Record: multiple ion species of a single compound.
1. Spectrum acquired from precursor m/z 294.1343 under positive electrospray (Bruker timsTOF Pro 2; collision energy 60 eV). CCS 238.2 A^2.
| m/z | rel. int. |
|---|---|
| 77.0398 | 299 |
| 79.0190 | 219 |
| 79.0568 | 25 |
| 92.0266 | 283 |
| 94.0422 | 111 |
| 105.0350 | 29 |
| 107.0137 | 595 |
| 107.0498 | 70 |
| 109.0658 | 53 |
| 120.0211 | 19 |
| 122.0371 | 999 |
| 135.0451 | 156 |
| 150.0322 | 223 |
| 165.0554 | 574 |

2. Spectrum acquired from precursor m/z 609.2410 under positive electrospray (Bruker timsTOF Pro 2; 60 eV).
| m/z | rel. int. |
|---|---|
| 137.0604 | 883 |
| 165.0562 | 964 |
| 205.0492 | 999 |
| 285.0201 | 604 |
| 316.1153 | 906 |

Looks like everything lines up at 293.1270 from 294.1343 as [M+H]+, 293.1259 from 609.2410 as [2M+Na]+ neutral.
formula	C15H19NO5
fragments	from the [2M+Na]+ precursor, 316.1153 C15H19NNaO5+, 205.0492 C11H9O4+, 165.0562 C9H9O3+, 137.0604 C8H9O2+
smiles	COc1ccc(C(=O)N2CCCCC2C(=O)O)c(OC)c1
